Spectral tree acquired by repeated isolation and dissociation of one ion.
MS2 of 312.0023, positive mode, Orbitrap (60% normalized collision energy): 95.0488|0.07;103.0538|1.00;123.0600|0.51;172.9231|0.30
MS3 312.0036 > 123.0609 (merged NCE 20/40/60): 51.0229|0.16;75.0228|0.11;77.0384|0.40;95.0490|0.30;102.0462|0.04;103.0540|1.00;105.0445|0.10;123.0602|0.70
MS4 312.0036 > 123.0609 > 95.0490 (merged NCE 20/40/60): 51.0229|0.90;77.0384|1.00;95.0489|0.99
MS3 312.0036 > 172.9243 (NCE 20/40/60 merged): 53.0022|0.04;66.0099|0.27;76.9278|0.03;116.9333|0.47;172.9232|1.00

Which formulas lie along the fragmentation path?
C13H12BrFNO2+ -(C5H4BrNO2)-> C8H8F+
C13H12BrFNO2+ -(C8H10FN)-> C5H2BrO2+
{"adduct": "[M+H]+", "formula": "C13H11BrFNO2", "smiles": "O=C(NCCc1ccc(F)cc1)c1ccc(Br)o1"}
